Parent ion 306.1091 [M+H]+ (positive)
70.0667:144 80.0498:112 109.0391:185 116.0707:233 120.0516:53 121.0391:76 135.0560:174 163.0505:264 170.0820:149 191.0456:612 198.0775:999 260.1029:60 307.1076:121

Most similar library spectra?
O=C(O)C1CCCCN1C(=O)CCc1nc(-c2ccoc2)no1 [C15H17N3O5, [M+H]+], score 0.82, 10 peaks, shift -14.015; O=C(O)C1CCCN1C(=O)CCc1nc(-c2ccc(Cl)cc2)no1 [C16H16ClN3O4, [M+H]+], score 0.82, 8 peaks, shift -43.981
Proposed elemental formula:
C14H15N3O5
Precursor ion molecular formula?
C14H16N3O5+
Are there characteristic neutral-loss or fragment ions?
70.0667 = pyrrolinium (proline/pyrrolidine immonium)
Compound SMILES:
O=C(O)C1CCCN1C(=O)CCc1nc(-c2ccoc2)no1
Which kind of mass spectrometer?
Bruker timsTOF Pro 2
CE:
20/40/60 eV combined
CCS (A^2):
165.6
